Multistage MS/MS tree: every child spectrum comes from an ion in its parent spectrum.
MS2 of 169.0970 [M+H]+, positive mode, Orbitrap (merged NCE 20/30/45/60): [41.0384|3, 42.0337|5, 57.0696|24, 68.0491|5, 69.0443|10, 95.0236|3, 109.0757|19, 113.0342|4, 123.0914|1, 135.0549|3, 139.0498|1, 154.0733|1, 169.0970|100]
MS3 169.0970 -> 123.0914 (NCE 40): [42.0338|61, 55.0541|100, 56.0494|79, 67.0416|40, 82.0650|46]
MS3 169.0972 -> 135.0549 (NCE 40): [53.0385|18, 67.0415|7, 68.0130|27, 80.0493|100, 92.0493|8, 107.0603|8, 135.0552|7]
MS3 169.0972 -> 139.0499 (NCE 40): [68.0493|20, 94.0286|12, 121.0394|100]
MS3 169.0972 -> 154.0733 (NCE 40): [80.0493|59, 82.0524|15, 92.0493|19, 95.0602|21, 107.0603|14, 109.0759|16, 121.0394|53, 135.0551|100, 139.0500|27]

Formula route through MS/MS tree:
C8H13N2O2+ -(CH2O2)-> C7H11N2+
C8H13N2O2+ -(CH6O)-> C7H7N2O+
C8H13N2O2+ -(C2H6)-> C6H7N2O2+
C8H13N2O2+ -(CH3)-> C7H10N2O2+
- Molecular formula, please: C8H12N2O2
- Structure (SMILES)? CC(C)(C)c1[nH]ncc1C(=O)O
